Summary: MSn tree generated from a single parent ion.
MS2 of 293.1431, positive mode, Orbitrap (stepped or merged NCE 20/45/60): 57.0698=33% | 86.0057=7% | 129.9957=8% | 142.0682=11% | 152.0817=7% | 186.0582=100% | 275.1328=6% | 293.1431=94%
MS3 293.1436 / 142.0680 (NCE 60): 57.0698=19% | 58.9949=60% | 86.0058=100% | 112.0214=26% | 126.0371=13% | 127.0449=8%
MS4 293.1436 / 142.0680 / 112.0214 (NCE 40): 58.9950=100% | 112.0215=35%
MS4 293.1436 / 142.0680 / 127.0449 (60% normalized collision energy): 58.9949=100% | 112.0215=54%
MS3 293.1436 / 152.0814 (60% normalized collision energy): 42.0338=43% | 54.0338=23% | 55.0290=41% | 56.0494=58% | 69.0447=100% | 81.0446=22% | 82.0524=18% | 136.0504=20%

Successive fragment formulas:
C14H21N4OS+, minus C7H9N3O gives C7H12NS+, minus C2H6 gives C5H6NS+
C14H21N4OS+, minus C7H9N3O gives C7H12NS+, minus CH3 gives C6H9NS+
C14H21N4OS+, minus C7H11NS gives C7H10N3O+
- State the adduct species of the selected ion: [M+H]+
- What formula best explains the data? C14H20N4OS
- Candidate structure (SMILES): CCc1nn(C)cc1NC(=O)c1csc(C(C)(C)C)n1
- Annotated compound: 2-tert-butyl-N-(3-ethyl-1-methyl-1H-pyrazol-4-yl)-1,3-thiazole-4-carboxamide
